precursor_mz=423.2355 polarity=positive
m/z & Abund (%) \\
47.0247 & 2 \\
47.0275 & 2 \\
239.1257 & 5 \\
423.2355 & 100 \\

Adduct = [M+Na]+
Formula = C21H36O7
Fragments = 239.1257 C11H20NaO4+
Rdbe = 4
Class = Dicarboxylic acids and derivatives
Name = Bonactin
Smiles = CCC(O)CC1CCC(C(C)C(=O)OC(C)CC2CCC(C(C)C(=O)O)O2)O1
Instrument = Orbitrap ID-X
Collision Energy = 20% (normalized)
